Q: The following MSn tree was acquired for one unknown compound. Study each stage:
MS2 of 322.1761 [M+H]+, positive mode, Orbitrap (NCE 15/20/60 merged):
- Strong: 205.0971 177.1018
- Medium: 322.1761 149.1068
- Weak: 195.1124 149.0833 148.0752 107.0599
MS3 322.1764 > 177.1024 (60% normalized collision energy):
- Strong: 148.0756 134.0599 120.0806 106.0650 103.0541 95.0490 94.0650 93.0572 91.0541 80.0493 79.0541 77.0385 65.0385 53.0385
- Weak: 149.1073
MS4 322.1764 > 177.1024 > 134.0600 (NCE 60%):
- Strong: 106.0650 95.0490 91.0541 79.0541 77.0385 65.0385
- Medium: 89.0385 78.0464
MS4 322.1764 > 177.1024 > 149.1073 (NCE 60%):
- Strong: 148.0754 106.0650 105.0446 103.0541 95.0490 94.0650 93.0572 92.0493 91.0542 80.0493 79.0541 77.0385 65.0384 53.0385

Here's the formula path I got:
C16H24N3O4+ -(C6H11NO3)-> C10H13N2O+ -(C2H5N)-> C8H8NO+
C16H24N3O4+ -(C6H11NO3)-> C10H13N2O+ -(CO)-> C9H13N2+
Formula	C16H23N3O4
Smiles	CC(C)C(NC(=O)Cn1nc2c(cc1=O)CCCCC2)C(=O)O
